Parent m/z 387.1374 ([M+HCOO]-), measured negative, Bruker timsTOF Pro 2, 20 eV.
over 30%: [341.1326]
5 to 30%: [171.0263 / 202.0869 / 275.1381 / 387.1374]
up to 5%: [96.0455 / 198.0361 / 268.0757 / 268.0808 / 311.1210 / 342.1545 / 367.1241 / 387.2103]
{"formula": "C16H20F2N2O4", "smiles": "O1c2c(CN3CCCC(O)(CC(=O)NC)C3)cccc2OC1(F)F"}
